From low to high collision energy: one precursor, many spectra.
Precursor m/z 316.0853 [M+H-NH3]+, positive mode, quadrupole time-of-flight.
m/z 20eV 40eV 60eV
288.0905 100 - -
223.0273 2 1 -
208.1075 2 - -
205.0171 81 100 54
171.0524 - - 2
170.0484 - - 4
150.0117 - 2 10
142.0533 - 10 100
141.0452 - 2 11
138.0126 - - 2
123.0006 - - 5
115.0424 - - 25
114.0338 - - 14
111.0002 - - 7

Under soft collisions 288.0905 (C15H15ClN3O+) leads; under hard collisions 142.0533 (C9H6N2+) leads.
- Which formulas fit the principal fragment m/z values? 288.0905 C15H15ClN3O+, 205.0171 C10H6ClN2O+, 142.0533 C9H6N2+, 141.0452 C9H5N2+
- Chemical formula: C16H17ClN4O2
- Name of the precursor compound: N-(1-carbamoylcyclopentyl)-1-(2-chlorophenyl)-1H-pyrazole-3-carboxamide
- SMILES: C(N)(=O)C1(NC(=O)c2ccn(-c3ccccc3Cl)n2)CCCC1
